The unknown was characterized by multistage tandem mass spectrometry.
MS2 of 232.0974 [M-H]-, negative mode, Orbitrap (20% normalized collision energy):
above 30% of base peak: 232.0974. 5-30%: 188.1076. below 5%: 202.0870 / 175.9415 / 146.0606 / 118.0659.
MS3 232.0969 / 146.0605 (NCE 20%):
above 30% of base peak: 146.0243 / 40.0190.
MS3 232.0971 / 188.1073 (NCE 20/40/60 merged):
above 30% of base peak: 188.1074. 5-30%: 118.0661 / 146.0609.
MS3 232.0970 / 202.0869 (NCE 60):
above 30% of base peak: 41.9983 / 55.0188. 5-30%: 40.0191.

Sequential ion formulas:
C13H14NO3-, minus C4H6O2 gives C9H8NO-
C13H14NO3-, minus CO2 gives C12H14NO-
C13H14NO3-, minus CH2O gives C12H12NO2-
formula	C13H15NO3
smiles	CC(c1ccccc1)N1CC(C(=O)O)CC1=O
